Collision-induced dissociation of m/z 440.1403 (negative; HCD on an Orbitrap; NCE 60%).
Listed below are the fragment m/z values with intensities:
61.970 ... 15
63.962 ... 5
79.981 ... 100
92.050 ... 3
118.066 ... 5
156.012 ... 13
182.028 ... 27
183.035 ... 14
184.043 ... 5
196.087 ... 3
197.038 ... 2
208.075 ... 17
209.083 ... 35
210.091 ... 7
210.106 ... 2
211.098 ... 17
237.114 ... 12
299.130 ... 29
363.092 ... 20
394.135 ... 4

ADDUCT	[M+HCOO]-
NEUTRAL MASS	395.1416
PRECURSOR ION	C21H22N5O4S-
FRAGMENTS	363.092 C19H15N4O2S-, 299.130 C19H15N4-, 209.083 C12H9N4-, 182.028 C8H8NO2S-, 79.981 H2NO2S-
FORMULA	C20H21N5O2S
RDBE	13
GROUPS	sulfonamide; benzene ring; pyridine; pyrimidine
SMILES	c1(NC(C)c2cccc(S(N)(=O)=O)c2)nc(-c2cccnc2)nc2c1CCC2
